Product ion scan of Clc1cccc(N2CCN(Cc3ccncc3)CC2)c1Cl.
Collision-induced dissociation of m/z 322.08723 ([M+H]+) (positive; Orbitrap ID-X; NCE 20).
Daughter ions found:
**ABUNDANT** 322.08756 [C16H18Cl2N3+]
**LESS ABUNDANT** 143.08542
**LOW ABUNDANCE** 135.09154 [C8H11N2+] 188.00345 [C8H8Cl2N+] 195.06847 [C10H12ClN2+]
